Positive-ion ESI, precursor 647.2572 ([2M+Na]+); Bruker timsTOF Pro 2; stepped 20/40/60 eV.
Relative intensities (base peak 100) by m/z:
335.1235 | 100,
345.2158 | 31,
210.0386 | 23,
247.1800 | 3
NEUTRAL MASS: 312.1335
FORMULA: C15H16N6O2
FRAGMENTS: 335.1235 C15H16N6NaO2+; 210.0386 C8H5N5NaO+
GROUPS: urea; furan; pyrazole; pyrimidine
SMILES: c1ccoc1C(C)N(C)C(=O)Nc1cnn(-c2ncccn2)c1
